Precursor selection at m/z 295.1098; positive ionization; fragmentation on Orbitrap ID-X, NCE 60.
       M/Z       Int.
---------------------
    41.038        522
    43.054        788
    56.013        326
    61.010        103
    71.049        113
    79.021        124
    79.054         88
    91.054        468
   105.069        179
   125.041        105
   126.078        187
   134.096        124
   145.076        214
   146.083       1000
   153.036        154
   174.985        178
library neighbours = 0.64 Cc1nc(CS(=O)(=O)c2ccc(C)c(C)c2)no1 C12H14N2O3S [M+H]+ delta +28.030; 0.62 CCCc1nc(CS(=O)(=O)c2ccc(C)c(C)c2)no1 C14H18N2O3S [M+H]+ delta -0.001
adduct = [M+H]+
formula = C14H18N2O3S
fragments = 126.078 C6H10N2O+, 105.069 C8H9+, 91.054 C7H7+, 43.054 C3H7+, 41.038 C3H5+
smiles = Cc1ccc(S(=O)(=O)Cc2noc(C(C)C)n2)cc1C
